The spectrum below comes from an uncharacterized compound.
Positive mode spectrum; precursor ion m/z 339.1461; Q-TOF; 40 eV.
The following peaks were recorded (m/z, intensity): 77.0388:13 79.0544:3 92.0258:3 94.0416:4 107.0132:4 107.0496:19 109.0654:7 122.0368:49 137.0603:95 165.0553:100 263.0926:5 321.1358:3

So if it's [M+H]+, the molecule itself is 339.1461 - 1.0073 = 338.1388 Da.
Accurate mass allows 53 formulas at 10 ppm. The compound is C18H18N4O3 (+2.8 ppm, 12 rings plus double bonds).
Sub-formulas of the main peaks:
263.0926 C15H11N4O+, loss of C3H8O2
165.0553 C9H9O3+, loss of C9H10N4
137.0603 C8H9O2+, loss of C10H10N4O
109.0654 C7H9O+, loss of C11H10N4O2
107.0496 C7H7O+, loss of C11H12N4O2
79.0544 C6H7+, loss of C12H12N4O3
77.0388 C6H5+, loss of C12H14N4O3; phenyl
Explained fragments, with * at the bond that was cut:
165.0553 *C(=O)c1cc(OC)cc(OC)c1
137.0603 *c1cc(OC)cc(OC)c1
79.0544 *c1ccccc1*
77.0388 *c1ccccc1*
Compound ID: 3,5-dimethoxy-N-[2-(4-methyl-4H-1,2,4-triazol-3-yl)phenyl]benzamide; molecular formula C18H18N4O3; SMILES COc1cc(OC)cc(C(=O)Nc2ccccc2-c2nncn2C)c1
